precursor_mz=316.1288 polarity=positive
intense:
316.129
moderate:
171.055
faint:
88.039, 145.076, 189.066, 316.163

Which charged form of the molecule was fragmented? [M+H]+. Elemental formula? C16H17N3O4. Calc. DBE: 10. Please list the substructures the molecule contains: carboxylic acid; amide; benzene ring; morpholine; imidazole. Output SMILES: O=C(O)CC1CN(C(=O)c2cncn2-c2ccccc2)CCO1. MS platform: Orbitrap ID-X. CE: NCE 20%.
